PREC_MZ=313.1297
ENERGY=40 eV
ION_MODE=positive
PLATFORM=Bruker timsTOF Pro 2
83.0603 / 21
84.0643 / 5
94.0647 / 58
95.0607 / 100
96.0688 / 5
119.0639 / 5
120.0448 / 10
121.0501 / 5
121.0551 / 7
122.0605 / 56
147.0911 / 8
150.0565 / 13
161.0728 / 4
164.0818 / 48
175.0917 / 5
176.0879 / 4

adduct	[M+H]+
formula	C16H16N4O3
smiles	Cc1cnn(Cc2cc(C(=O)Nc3c(C)cccc3O)no2)c1
